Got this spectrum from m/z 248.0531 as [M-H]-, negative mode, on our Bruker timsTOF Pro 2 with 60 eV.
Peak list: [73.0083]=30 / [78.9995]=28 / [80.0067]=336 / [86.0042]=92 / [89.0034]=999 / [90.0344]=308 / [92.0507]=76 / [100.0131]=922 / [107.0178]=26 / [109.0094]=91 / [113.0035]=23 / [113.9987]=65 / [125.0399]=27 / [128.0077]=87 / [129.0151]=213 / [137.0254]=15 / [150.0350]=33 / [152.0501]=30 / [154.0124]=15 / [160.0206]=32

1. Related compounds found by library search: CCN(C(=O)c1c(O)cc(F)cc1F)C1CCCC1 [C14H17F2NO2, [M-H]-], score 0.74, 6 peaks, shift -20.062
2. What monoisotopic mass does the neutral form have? 249.0601
3. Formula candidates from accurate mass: C13H9F2NO2 (+1.0 ppm), C8H12F5NS (-2.8 ppm), C7H15Cl2F2N3 (-2.9 ppm), C8H12FN3O3S (+8.2 ppm); 23 CHNOPSFCl formulas within 10 ppm
4. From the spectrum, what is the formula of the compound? C13H9F2NO2
5. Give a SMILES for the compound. C#CCN(CC#C)C(=O)c1c(O)cc(F)cc1F
6. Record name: 2,4-difluoro-6-hydroxy-N,N-bis(prop-2-yn-1-yl)benzamide
